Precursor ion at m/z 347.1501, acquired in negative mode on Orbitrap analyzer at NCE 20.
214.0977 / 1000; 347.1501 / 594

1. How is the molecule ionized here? [M-H]-
2. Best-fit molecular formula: C20H20N4O2
3. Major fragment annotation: 214.0977 C12H12N3O-
4. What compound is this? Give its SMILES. Cc1ccc(NC(=O)c2cc(C(=O)Nc3ccc(C)cc3)n(C)n2)cc1
5. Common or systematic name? 1-methyl-N~3~,N~5~-bis(4-methylphenyl)-1H-pyrazole-3,5-dicarboxamide
